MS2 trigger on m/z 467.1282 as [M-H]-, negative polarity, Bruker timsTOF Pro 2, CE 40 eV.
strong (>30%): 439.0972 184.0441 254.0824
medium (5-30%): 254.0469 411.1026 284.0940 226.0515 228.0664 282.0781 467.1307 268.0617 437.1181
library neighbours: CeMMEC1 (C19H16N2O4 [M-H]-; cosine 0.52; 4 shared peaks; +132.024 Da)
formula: C24H24N2O6S
precursor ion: C24H23N2O6S-
fragments: 439.0972 C22H19N2O6S-, 411.1026 C21H19N2O5S-, 254.0824 C15H12NO3-, 254.0469 C14H8NO4-, 184.0441 C8H10NO2S-
smiles: COc1ccc(C(=O)Nc2ccc3c(c2)OCCO3)cc1S(=O)(=O)N(C)Cc1ccccc1
name: 3-[benzyl(methyl)sulfamoyl]-N-(2,3-dihydro-1,4-benzodioxin-6-yl)-4-methoxybenzamide
